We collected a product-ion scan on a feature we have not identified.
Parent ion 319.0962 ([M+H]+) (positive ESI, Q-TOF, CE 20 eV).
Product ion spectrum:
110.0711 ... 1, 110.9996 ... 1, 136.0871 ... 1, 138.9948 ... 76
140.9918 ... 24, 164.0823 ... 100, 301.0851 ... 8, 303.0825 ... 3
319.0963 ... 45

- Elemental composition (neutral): C15H15ClN4O2
- What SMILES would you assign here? N1(c2cnn(C)c2)CCC(NC(=O)c2ccccc2Cl)C1=O
